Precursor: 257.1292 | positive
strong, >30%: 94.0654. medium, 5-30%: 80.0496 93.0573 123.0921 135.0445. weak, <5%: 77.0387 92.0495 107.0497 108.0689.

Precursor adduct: [M+H]+
Candidate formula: C15H16N2O2
Major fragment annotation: 123.0921 C7H11N2+, 94.0654 C6H8N+, 80.0496 C5H6N+
From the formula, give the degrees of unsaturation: 9
Identify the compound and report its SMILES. Cc1ccc(O)c(C(=O)N(C)Cc2cccnc2)c1
Which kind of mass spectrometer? Bruker timsTOF Pro 2
Collision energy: 40 eV
Collision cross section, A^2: 163.8
